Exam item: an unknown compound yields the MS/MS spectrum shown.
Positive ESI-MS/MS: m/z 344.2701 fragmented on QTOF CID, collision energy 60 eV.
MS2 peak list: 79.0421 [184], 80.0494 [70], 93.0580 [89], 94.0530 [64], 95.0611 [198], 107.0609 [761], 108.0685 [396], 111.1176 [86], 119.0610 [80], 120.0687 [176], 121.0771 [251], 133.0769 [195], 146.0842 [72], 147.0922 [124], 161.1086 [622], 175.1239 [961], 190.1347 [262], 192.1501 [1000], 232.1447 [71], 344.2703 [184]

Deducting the [M+H]+ adduct from the precursor gives 344.2701 - 1.0073 = 343.2628 Da.
Only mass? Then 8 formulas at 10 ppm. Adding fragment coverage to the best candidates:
C21H33N3O +1.3 ppm, 100%
C18H34FN3O2 -2.0 ppm, 19%
C19H38NO2P -3.5 ppm, 19%
C14H30FN9 +5.8 ppm, 60%
C18H37N3OS -8.5 ppm, 19%
Consensus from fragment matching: C21H33N3O (+1.3 ppm error, RDBE 7).
Fragment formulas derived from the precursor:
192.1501 C11H18N3+, loss of C10H16O
190.1347 C11H16N3+, loss of C10H18O
175.1239 C11H15N2+, loss of C10H19NO
161.1086 C10H13N2+, loss of C11H21NO
121.0771 C7H9N2+, loss of C14H25NO
108.0685 C6H8N2+, loss of C15H26NO
107.0609 C6H7N2+, loss of C15H27NO
Spectrum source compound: N1(c2ccncc2)CCC(CNC(=O)CC2CCCCC2(C)C)CC1, C21H33N3O.
